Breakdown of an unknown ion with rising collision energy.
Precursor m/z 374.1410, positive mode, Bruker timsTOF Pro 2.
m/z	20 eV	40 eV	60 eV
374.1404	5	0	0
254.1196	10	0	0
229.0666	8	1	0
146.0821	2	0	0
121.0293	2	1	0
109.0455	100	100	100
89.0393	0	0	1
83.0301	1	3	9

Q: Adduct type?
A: [M+H]+
Q: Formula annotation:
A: C20H20FNO5
Q: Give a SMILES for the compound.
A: O=C(O)CC1CN(C(=O)c2ccccc2OCc2ccc(F)cc2)CCO1
Q: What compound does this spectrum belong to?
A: 2-(4-{2-[(4-fluorophenyl)methoxy]benzoyl}morpholin-2-yl)acetic acid
